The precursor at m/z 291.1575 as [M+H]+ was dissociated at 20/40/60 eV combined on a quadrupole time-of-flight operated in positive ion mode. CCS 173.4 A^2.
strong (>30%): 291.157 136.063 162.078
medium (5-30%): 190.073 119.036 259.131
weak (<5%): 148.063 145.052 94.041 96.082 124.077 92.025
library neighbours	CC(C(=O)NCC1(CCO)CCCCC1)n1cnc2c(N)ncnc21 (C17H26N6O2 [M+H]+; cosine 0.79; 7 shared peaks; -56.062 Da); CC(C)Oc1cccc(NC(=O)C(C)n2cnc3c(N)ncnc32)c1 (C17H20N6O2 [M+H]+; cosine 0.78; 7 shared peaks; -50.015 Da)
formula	C13H18N6O2
precursor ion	C13H19N6O2+
diagnostic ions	136.063 = protonated adenine
smiles	COCC1(NC(=O)C(C)n2cnc3c(N)ncnc32)CC1
name	2-(6-amino-9H-purin-9-yl)-N-[1-(methoxymethyl)cyclopropyl]propanamide
